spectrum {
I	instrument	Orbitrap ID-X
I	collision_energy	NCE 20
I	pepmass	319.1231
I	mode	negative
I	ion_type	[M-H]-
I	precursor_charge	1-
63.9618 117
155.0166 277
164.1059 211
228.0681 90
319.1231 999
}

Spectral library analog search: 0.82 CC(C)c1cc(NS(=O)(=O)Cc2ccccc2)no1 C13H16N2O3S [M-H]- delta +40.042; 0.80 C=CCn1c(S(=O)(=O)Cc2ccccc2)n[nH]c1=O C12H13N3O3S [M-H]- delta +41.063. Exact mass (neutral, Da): 320.1307. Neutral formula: C15H20N4O2S. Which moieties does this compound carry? sulfonamide; benzene ring; pyrimidine. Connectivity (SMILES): c1(C)nc(N(C)C)nc(C)c1NS(=O)(=O)Cc1ccccc1.
